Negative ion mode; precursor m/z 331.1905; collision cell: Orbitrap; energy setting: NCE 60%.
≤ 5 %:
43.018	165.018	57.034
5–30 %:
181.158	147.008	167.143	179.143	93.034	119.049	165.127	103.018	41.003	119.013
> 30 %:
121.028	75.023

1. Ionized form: [M-H]-
2. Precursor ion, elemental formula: C20H27O4-
3. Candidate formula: C20H28O4
4. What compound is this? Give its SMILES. CCCCC1CCC(C(C)OC(=O)c2ccccc2C(=O)O)CC1
